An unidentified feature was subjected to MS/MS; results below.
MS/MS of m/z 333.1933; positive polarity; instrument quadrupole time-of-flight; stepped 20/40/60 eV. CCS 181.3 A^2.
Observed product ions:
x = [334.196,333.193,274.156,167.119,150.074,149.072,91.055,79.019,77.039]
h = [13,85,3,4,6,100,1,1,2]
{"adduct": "[M+H]+", "formula": "C17H24N4O3", "smiles": "CNC(=O)C12CCOCC1CN(C(=O)c1cc3n(n1)CCCC3)C2"}
